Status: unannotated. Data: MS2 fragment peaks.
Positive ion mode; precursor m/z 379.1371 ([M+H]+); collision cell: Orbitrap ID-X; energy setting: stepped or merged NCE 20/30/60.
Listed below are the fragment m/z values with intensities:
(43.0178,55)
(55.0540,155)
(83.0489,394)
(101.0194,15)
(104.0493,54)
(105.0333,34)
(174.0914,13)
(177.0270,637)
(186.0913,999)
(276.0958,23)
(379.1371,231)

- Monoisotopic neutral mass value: 378.1304
- Parent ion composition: C18H18F3N4O2+
- Determine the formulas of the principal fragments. 186.0913 C12H12NO+; 177.0270 C6H4F3N2O+; 43.0178 C2H3O+
- Give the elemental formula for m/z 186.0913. C12H12NO+
- Loss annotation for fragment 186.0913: C6H6F3N3O
- Give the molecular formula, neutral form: C18H17F3N4O2
- How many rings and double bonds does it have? 11
- Substructures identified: amide, benzene ring, pyrazole, trifluoromethyl
- Best-matching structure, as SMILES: FC(F)(F)c1nn(C)cc1C(=O)NCCc1nc(-c2ccccc2)oc1C
